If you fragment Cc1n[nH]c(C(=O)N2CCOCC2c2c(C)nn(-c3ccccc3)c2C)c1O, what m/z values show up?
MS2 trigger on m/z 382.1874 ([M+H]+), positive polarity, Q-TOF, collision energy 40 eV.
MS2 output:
86.0601 9 C4H8NO+
99.0552 3 C4H7N2O+
118.0652 4
124.0509 9 C5H6N3O+
125.0350 100 C5H5N2O2+
151.0504 4 C7H7N2O2+
168.0774 21 C7H10N3O2+
173.1080 8 C11H13N2+
199.1237 2 C13H15N2+
210.0878 10 C9H12N3O3+
215.1187 27 C13H15N2O+
258.1605 18 C15H20N3O+
